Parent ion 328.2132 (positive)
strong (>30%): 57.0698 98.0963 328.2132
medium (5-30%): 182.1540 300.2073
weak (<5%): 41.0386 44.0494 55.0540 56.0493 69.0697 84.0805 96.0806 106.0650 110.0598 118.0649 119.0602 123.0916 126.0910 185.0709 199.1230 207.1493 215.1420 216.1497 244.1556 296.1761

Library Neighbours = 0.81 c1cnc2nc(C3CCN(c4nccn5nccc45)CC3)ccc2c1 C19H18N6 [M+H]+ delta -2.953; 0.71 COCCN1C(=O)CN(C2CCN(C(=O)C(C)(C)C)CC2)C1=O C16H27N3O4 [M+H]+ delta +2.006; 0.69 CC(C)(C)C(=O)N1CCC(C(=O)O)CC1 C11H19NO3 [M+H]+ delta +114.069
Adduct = [M+H]+
Candidate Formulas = C18H25N5O (0.0 ppm), C14H30FNO6 (+0.6 ppm), C10H27ClFN9 (-0.8 ppm), C10H29N7O3S (+2.0 ppm), C17H29NO5 (+4.1 ppm); 9 CHNOPSFCl formulas within 5 ppm
Formula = C18H25N5O
Smiles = C1CC(Cn2cc(-c3ccccn3)nn2)CCN1C(=O)C(C)(C)C
Instrument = Orbitrap ID-X, MSn scans merged into one pseudo-MS2
Collision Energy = NCE 20/30/40/60 merged
